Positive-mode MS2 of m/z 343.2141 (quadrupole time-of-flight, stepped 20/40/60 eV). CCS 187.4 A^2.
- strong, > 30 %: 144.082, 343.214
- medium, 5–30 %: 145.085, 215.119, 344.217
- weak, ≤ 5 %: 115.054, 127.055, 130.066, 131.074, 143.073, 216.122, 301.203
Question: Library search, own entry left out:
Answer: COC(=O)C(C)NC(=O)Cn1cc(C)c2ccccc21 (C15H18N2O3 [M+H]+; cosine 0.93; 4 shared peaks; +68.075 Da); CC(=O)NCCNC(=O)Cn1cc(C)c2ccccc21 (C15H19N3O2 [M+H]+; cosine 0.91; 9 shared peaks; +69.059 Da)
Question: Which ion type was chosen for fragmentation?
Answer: [M+H]+
Question: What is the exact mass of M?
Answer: 342.2056
Question: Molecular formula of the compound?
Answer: C19H26N4O2
Question: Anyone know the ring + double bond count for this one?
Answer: 9
Question: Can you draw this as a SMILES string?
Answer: C(CNC(=O)Cn1cc(C)c2ccccc21)N1CCN(C(C)=O)CC1
Question: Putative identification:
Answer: N-[2-(4-acetylpiperazin-1-yl)ethyl]-2-(3-methyl-1H-indol-1-yl)acetamide
